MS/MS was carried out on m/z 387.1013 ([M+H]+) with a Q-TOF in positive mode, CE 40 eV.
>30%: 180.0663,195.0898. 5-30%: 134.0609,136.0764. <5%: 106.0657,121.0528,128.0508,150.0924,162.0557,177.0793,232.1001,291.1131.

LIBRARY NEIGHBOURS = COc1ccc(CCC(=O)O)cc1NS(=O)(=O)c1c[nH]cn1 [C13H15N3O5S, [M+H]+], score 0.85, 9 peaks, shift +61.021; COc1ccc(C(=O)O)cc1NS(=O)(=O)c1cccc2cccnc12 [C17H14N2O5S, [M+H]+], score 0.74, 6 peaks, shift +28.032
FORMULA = C19H18N2O5S
SMILES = COc1ccc(CCC(=O)O)cc1NS(=O)(=O)c1cccc2cccnc12
